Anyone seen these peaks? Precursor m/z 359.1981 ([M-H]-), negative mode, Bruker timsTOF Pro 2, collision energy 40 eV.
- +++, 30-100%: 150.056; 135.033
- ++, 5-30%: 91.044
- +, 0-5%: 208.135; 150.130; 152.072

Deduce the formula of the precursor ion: C20H27N2O4-. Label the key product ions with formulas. 208.135 C12H18NO2-; 150.056 C8H8NO2-; 135.033 C7H5NO2-; 91.044 C6H5N-. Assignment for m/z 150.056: C8H8NO2-. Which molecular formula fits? C20H28N2O4. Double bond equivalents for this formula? 8. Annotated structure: O=C(OC)c1cccc(NC(=O)C2(CC(=O)NC(C)(C)C)CCCC2)c1.
